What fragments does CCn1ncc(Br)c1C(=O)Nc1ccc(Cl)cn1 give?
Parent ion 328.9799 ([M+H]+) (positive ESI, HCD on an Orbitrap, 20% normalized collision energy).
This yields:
(130.0053,7),(155.0004,22) = C6H4ClN2O+,(174.9865,38) = C5H8BrN2+,(200.9657,34) = C6H6BrN2O+,(310.9691,49) = C11H9BrClN4+,(328.9794,100) = C11H11BrClN4O+
